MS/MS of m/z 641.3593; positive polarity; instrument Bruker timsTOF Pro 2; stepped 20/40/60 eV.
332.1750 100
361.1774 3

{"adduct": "[2M+Na]+", "formula": "C16H24FN3O2", "smiles": "CCN1CCN(C(=O)NC(C)COc2ccc(F)cc2)CC1", "name": "4-ethyl-N-[1-(4-fluorophenoxy)propan-2-yl]piperazine-1-carboxamide"}
